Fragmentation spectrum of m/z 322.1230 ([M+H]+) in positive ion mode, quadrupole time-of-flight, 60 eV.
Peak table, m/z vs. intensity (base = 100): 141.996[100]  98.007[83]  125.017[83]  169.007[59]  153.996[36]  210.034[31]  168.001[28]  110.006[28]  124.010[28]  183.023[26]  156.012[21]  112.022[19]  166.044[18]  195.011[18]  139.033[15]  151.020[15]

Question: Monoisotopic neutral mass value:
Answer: 321.1147
Question: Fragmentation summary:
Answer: 153.996 C6H4NO2S+, 141.996 C5H4NO2S+, 98.007 C4H4NS+
Question: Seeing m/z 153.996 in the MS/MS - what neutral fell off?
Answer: C9H16N2O
Question: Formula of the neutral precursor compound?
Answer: C15H19N3O3S
Question: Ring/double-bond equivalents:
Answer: 8
Question: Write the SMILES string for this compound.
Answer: COC1CCCCC1OC(=O)c1cnc(-c2cnn(C)c2)s1
